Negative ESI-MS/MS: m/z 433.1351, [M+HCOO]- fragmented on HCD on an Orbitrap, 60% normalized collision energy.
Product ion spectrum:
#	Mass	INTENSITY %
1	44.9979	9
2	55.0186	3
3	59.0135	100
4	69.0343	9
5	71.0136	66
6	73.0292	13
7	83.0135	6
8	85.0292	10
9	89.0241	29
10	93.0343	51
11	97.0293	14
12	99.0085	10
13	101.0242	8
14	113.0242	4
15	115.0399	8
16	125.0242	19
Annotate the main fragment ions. 125.0242 C6H5O3-, 93.0343 C6H5O-, 89.0241 C3H5O3-, 71.0136 C3H3O2-, 59.0135 C2H3O2-. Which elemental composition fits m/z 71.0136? C3H3O2-. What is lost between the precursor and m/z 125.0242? C12H20O9. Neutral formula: C17H24O10. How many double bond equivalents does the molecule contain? 6. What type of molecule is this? Organic oxygen compounds > Organooxygen compounds > Carbohydrates and carbohydrate conjugates. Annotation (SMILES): OCC1(O)COC(OCC2OC(Oc3ccccc3)C(O)C(O)C2O)C1O.
